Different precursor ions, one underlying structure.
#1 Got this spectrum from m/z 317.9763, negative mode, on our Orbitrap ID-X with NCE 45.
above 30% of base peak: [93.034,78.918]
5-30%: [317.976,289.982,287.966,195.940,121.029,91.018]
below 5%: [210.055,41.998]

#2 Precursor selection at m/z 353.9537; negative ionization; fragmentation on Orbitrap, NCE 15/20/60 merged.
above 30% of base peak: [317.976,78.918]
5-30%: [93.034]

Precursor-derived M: 318.9836 from 317.9763 as [M-H]-, 318.9843 from 353.9537 as [M+Cl]-.
Q: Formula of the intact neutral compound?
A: C14H10BrNO3
Q: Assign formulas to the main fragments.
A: from the [M-H]- precursor, 289.982 C13H9BrNO2-; 121.029 C7H5O2-; 93.034 C6H5O-; 91.018 C6H3O-; 78.918 Br-
Q: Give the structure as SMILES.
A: O=C(Nc1cccc(Br)c1)c1ccc2c(c1)OCO2
